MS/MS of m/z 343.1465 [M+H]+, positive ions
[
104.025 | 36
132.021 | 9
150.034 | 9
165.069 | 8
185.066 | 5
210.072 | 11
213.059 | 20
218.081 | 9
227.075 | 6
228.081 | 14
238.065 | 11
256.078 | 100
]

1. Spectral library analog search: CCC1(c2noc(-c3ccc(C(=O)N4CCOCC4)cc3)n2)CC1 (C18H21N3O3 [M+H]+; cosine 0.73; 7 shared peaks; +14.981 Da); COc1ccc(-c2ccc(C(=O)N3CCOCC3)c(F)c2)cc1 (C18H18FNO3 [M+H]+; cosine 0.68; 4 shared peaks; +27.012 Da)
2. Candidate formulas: C10H21F2N6O3P (+3.3 ppm), C19H19FN2O3 (+3.7 ppm), C16H23ClF4O (+5.5 ppm), C14H17F3N6O (-6.9 ppm); 64 CHNOPSFCl formulas within 10 ppm
3. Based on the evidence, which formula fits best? C19H19FN2O3
4. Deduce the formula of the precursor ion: C19H20FN2O3+
5. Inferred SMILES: Cc1c(F)cccc1NC(=O)c1ccc(C(=O)N2CCOCC2)cc1
6. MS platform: Bruker timsTOF Pro 2
7. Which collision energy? 40 eV
8. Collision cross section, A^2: 189.7
